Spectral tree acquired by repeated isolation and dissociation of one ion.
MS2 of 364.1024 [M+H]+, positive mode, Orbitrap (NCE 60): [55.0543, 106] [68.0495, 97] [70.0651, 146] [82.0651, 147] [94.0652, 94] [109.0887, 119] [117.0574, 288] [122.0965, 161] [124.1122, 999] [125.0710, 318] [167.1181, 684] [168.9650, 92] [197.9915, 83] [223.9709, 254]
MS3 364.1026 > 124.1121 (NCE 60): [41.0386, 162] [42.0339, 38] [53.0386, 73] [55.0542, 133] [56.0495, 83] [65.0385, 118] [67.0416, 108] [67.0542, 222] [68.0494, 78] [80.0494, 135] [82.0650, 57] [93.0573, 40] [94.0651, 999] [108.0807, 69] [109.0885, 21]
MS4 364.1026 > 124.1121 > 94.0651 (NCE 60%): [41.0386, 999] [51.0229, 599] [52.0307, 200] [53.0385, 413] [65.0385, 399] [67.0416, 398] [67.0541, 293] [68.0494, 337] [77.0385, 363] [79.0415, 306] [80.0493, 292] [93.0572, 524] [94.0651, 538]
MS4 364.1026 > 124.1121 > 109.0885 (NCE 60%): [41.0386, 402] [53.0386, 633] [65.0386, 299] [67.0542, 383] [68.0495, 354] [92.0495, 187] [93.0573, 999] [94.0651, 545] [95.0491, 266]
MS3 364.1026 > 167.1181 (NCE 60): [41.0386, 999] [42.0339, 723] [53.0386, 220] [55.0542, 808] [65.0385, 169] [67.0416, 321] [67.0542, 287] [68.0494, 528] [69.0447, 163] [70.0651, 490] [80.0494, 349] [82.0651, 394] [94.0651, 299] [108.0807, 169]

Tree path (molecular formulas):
C17H23BrN3O+ -(C9H9BrN2O)-> C8H14N+ -(C2H6)-> C6H8N+
C17H23BrN3O+ -(C9H9BrN2O)-> C8H14N+ -(CH3)-> C7H11N+
C17H23BrN3O+ -(C8H8BrN)-> C9H15N2O+
{"formula": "C17H22BrN3O", "smiles": "c1cc2c(cc1Br)CN(C(=O)NC1CN(C3CC3)CC1C)C2", "name": "5-bromo-N-(1-cyclopropyl-4-methylpyrrolidin-3-yl)-2,3-dihydro-1H-isoindole-2-carboxamide"}
